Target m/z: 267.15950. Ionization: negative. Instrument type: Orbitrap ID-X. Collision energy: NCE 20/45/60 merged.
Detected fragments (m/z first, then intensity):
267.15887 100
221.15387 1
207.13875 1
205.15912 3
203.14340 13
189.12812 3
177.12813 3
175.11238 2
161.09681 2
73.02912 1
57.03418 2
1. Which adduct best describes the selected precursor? [M-H]-
2. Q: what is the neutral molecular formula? C15H24O4
3. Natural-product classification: Terpenoids / Sesquiterpenoids
4. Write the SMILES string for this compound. C=C(C(=O)O)C1CCC2(C)CCC(O)C(C)(O)C2C1
5. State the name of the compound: 3alpha-hydroxyilicic acid
